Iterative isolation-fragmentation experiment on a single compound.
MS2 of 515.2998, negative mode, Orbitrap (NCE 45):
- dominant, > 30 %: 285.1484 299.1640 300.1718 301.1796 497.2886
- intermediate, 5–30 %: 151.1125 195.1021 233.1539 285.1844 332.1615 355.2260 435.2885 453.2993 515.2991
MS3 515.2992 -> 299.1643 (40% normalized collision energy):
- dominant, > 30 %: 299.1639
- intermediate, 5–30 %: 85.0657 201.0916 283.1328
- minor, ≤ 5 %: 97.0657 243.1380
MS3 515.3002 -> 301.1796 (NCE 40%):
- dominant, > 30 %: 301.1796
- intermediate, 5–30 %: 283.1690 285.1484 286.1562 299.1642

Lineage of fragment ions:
C30H43O7- -(C11H20O4)-> C19H23O3-
C30H43O7- -(C11H18O4)-> C19H25O3-
1. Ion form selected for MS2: [M-H]-
2. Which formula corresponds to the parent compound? C30H44O7
3. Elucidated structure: CC(CC(=O)CC(C)C1CC(O)C2(C)C3=C(C(=O)CC12C)C1(C)CCC(=O)C(C)(C)C1CC3O)C(=O)O
4. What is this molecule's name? Ganoderic acid A
